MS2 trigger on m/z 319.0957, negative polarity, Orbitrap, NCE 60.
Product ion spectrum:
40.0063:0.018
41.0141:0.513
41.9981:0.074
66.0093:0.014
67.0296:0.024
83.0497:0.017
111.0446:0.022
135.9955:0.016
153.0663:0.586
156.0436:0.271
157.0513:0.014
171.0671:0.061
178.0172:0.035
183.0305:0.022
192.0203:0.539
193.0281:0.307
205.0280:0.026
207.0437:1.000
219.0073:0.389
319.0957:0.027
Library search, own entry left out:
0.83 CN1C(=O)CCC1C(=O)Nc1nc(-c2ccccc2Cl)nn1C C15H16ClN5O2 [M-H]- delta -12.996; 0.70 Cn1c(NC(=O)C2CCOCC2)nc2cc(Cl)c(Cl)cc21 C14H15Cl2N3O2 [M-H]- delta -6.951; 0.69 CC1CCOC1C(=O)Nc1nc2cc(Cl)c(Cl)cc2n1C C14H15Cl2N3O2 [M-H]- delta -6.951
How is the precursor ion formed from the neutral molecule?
[M-H]-
Which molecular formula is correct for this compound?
C15H17ClN4O2
Assigned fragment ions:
219.0073 C9H4ClN4O-, 207.0437 C9H8ClN4-, 193.0281 C8H6ClN4-, 156.0436 C8H4N4-, 41.9981 CNO-
Report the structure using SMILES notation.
Cn1nc(-c2ccccc2Cl)nc1NC(=O)C1CCOCC1
Chemical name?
N-[3-(2-chlorophenyl)-1-methyl-1H-1,2,4-triazol-5-yl]oxane-4-carboxamide
